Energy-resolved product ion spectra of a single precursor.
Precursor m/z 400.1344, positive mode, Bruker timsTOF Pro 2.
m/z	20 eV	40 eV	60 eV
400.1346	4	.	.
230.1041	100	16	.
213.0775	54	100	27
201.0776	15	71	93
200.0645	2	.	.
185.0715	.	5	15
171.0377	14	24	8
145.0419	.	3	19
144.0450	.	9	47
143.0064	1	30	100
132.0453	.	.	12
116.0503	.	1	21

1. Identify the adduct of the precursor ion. [M+H]+
2. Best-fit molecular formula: C20H19ClFN5O
3. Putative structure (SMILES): CC(C)(NCc1nnc2n(C)c(=O)c3ccccc3n12)c1cccc(Cl)c1F
